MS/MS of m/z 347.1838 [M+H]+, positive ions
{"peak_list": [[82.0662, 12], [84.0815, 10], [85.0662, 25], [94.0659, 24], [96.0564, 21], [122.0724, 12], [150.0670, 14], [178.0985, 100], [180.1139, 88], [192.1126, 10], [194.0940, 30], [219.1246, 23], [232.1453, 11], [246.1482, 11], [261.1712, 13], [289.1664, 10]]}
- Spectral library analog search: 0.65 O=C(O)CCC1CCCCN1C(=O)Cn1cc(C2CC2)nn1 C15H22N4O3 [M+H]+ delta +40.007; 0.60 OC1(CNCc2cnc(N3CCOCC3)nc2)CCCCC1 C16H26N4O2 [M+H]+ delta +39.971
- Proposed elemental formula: C16H22N6O3
- Which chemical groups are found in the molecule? amide, pyrazole
- Structure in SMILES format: c1(C(=O)Nc2cnn(CC3CCCO3)c2)cn(CC2(C)COC2)nn1
- Instrument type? Bruker timsTOF Pro 2
- Energy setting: 40 eV
- Collision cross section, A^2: 194.8
